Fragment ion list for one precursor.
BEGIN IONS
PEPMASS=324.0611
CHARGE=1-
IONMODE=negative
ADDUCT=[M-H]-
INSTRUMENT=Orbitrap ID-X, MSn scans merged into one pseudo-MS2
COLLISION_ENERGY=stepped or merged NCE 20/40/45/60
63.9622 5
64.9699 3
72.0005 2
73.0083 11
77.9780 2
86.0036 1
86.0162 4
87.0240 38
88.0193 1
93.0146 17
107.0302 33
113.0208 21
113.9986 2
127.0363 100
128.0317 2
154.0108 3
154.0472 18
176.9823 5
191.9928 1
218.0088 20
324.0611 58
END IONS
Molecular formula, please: C14H13F2N3O2S. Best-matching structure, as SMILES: Fc1cc(F)cc(S(=O)(=O)NC2CN(c3ccccn3)C2)c1. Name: 3,5-difluoro-N-[1-(pyridin-2-yl)azetidin-3-yl]benzene-1-sulfonamide.
